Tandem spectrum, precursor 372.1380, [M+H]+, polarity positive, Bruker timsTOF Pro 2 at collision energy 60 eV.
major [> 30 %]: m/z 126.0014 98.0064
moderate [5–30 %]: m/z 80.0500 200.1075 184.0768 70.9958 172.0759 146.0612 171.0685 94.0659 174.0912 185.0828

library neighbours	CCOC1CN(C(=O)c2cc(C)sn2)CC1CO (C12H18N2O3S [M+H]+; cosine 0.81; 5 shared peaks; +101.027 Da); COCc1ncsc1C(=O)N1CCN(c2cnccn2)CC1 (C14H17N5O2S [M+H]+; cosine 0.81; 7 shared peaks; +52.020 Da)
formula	C19H21N3O3S
precursor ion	C19H22N3O3S+
rdbe	11
smiles	COCc1ncsc1C(=O)N1CCC(c2nc3cccc(C)c3o2)CC1
